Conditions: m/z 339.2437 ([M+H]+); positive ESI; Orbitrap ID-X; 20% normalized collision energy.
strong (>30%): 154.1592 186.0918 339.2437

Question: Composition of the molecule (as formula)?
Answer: C22H30N2O
Question: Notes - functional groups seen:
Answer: tertiary amine; benzene ring; pyridine; pyrrolidine
Question: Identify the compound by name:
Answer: 2,8-dimethyl-3-[(1,3,3-trimethyl-6-azabicyclo[3.2.1]oct-6-yl)methyl]-4-quinolinol
Question: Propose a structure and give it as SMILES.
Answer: Cc1[nH]c2c(C)cccc2c(=O)c1CN1CC2(C)CC1CC(C)(C)C2
